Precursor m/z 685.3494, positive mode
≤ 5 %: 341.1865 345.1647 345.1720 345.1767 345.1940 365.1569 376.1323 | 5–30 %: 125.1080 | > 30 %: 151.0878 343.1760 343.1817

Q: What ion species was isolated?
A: [2M+H]+
Q: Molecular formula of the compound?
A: C15H26N4O3S
Q: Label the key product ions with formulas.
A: 151.0878 C8H11N2O+; 125.1080 C7H13N2+
Q: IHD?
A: 5
Q: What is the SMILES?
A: CCn1nc(C)c(C(=O)NCC2CCN(S(C)(=O)=O)CC2)c1C
Q: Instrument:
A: Bruker timsTOF Pro 2
Q: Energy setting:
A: 40 eV
